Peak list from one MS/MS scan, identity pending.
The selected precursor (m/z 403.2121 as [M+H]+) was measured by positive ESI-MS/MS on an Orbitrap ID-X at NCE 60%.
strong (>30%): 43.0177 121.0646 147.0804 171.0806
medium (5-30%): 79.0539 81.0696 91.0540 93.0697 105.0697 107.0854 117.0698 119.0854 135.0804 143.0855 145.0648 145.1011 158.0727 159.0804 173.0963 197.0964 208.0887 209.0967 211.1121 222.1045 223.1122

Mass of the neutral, [M+H]+ basis: 403.2121 - 1.0073 = 402.2048 Da
Against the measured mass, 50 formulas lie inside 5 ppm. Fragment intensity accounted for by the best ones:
C24H34OS2 -0.7 ppm, 100%
C23H30O6 +1.5 ppm, 100%
C24H26N4O2 -1.9 ppm, 100%
C17H23FN10O +2.0 ppm, 100%
Rather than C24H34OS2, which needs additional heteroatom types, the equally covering C23H30O6 is selected (+1.5 ppm, RDBE 9).
Sub-formulas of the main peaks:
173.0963 C12H13O+, loss of C11H18O5
171.0806 C12H11O+, loss of C11H20O5
147.0804 C10H11O+, loss of C13H20O5
121.0646 C8H9O+, loss of C15H22O5
119.0854 C9H11+, loss of C14H20O6
91.0540 C7H7+, loss of C16H24O6
43.0177 C2H3O+, loss of C21H28O5
Likely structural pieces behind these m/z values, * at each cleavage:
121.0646 *CC1=CC(=O)C=CC1(*)C
Can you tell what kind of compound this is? Pregnane steroids
Best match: prednisolone acetate (C23H30O6), SMILES CC(=O)OCC(=O)C1(O)CCC2C3CCC4=CC(=O)C=CC4(C)C3C(O)CC21C
